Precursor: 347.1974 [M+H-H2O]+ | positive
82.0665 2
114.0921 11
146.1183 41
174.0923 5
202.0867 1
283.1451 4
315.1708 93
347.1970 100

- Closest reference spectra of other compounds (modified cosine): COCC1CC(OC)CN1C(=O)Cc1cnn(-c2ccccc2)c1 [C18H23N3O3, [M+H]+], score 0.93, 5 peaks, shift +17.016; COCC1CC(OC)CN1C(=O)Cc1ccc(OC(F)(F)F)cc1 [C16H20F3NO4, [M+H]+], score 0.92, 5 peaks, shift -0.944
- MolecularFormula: C19H28N2O5
- Which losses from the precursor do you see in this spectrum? CH4O (methanol) to 315.1708
- Proposed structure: COc1cc(C(=O)N2CCN(C(=O)OC(C)(C)C)CC2)cc(OC)c1C
- Instrument: Bruker timsTOF Pro 2
- Collision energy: 20 eV
- Collision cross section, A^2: 179.4
